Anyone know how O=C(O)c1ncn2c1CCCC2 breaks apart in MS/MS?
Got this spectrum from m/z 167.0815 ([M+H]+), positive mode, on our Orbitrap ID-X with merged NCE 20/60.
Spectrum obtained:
67.054 57
80.037 23
80.049 33
81.044 20
94.065 116
95.049 41
104.049 31
121.076 33
149.071 57
167.082 999
